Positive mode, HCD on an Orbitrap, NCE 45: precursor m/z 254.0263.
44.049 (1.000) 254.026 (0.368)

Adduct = [M+H]+
Formula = C9H8ClN5S
Fragments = 44.049 C2H6N+
Class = Benzothiadiazoles
Smiles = Clc1ccc2nsnc2c1NC1=NCCN1
Name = tizanidine
